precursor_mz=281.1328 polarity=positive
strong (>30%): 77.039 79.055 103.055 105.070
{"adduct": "[M+H]+", "candidate_formulas": "C12H25O3PS (-2.4 ppm), C14H20N2O2S (+3.5 ppm), C11H18F2N2O4 (+7.4 ppm); 24 CHNOPSFCl formulas within 10 ppm", "formula": "C14H20N2O2S", "fragments": "105.070 C8H9+; 103.055 C8H7+; 79.055 C6H7+; 77.039 C6H5+", "diagnostic_ions": "77.039 = phenyl", "smiles": "c1(C)ccccc1CSC(C)C(=O)NC(=O)NCC", "instrument": "Bruker timsTOF Pro 2", "collision_energy": "60 eV"}
